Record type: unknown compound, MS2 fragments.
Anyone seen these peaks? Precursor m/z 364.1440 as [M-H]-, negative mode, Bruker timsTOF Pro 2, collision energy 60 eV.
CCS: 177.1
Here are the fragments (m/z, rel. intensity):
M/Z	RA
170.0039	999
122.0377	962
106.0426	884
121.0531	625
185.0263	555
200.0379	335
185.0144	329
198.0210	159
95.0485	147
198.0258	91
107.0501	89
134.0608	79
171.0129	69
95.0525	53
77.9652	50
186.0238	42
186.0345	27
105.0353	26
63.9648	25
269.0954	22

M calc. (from [M-H]-): 364.1440 + 1.0073 = 365.1513 Da
Of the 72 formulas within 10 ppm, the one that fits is C16H23N5O3S (-2.4 ppm, RDBE 8).
Going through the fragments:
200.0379 C8H10NO3S-, loss of C8H12N4
185.0263 C8H9O3S-, loss of C8H13N5
121.0531 C5H5N4-, loss of C11H17NO3S
107.0501 C7H7O-, loss of C9H15N5O2S
106.0426 C5H4N3-, loss of C11H18N2O3S
Which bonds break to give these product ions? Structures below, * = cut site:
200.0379 *N(*)S(=O)(=O)c1ccc(OC)c(C)c1
185.0263 *S(=O)(=O)c1ccc(OC)c(C)c1
Taken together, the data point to COc1ccc(S(=O)(=O)N2CCN(Cc3n[nH]c(C)n3)CC2)cc1C (C16H23N5O3S).
